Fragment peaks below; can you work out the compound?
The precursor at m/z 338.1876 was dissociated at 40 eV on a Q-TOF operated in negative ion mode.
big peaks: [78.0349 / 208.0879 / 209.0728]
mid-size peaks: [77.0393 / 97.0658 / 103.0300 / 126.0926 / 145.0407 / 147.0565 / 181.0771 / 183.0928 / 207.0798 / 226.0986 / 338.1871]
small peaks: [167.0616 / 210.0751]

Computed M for [M-H]-: 338.1876 + 1.0073 = 339.1949
Within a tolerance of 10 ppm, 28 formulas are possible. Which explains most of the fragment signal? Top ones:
C20H25N3O2 +0.6 ppm, 99%
C12H29N5O4S +2.5 ppm, 60%
C15H26ClN7 +3.1 ppm, 58%
Fragment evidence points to C20H25N3O2; deviation +0.6 ppm, 10 rings plus double bonds.
What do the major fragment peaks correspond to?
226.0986 C13H12N3O-, loss of C7H12O
209.0728 C13H9N2O-, loss of C7H15NO
208.0879 C13H10N3-, loss of C7H14O2
183.0928 C12H11N2-, loss of C8H13NO2
181.0771 C12H9N2-, loss of C8H15NO2
147.0565 C8H7N2O-, loss of C12H17NO
145.0407 C8H5N2O-, loss of C12H19NO
103.0300 C6H3N2-, loss of C14H21NO2
78.0349 C5H4N-, loss of C15H20N2O2
Taken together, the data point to O=C(NCC1CCCCC1O)c1ccccc1NCc1cccnc1 (C20H25N3O2).
